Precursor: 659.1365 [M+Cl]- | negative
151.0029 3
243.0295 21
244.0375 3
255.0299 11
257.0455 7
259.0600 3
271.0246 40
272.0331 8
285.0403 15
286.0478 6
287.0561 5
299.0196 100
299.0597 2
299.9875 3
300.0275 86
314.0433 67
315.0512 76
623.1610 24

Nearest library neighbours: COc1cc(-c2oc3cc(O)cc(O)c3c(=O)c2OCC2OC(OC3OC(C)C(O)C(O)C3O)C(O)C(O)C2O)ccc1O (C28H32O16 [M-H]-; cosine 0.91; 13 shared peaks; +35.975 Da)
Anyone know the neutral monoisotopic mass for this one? 624.1690
Neutral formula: C28H32O16
Which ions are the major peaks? 623.1610 C28H31O16-, 300.0275 C15H8O7-, 299.0196 C15H7O7-, 285.0403 C15H9O6-, 271.0246 C14H7O6-
Classify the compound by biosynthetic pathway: Shikimates and Phenylpropanoids / Flavonoids
Please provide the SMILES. Oc1cc(O)c2c(=O)c(OC3OC(COC4OC(C)C(O)C(O)C4O)C(O)C(O)C3O)c(-c3ccc(O)c(OC)c3)oc2c1
Instrument: Orbitrap ID-X
CE: merged NCE 15/20/60
